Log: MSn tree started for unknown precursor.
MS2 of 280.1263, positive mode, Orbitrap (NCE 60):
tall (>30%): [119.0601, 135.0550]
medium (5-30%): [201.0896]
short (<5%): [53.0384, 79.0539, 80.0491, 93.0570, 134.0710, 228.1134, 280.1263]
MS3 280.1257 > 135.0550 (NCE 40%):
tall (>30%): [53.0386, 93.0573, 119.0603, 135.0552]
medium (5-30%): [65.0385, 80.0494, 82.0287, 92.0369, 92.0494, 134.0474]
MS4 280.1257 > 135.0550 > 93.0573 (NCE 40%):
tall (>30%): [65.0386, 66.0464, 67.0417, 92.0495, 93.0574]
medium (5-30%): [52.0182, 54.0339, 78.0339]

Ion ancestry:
C14H16F2N3O+ -(C7H9F2N)-> C7H7N2O+ -(CNO)-> C6H7N+
{"adduct": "[M+H]+", "formula": "C14H15F2N3O", "smiles": "Cc1cncc(-c2noc(C3(C(F)F)CCCC3)n2)c1"}
